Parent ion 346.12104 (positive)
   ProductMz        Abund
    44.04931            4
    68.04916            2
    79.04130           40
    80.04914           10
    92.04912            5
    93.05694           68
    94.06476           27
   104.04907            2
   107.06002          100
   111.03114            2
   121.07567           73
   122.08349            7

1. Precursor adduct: [M+H]+
2. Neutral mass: 345.1147
3. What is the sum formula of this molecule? C17H19N3O3S
4. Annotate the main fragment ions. 121.07567 C7H9N2+, 107.06002 C6H7N2+, 94.06476 C6H8N+, 93.05694 C6H7N+, 79.04130 C5H5N+
5. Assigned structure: CN(Cc1cccnc1)S(=O)(=O)c1ccc2c(c1)CCCC(=O)N2
6. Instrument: Orbitrap ID-X
7. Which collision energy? 60% (normalized)
